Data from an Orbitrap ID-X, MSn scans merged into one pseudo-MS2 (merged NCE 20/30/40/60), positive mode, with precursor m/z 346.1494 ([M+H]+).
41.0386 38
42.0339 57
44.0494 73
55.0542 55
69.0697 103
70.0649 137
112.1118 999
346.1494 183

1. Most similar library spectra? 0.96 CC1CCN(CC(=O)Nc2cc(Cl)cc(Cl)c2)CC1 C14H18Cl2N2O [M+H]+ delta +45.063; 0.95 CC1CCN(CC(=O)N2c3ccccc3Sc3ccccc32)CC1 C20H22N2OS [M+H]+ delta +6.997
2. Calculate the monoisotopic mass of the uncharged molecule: 345.1423
3. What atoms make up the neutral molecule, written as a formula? C17H20FN5S
4. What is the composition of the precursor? C17H21FN5S+
5. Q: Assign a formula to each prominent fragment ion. 112.1118 C7H14N+; 70.0649 C4H8N+; 69.0697 C5H9+; 55.0542 C4H7+; 44.0494 C2H6N+; 42.0339 C2H4N+; 41.0386 C3H5+
6. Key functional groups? tertiary amine; thioether; benzene ring; piperidine; aryl fluoride
7. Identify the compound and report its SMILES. CC1CCN(Cc2nnc3n2N=C(c2ccc(F)cc2)CS3)CC1
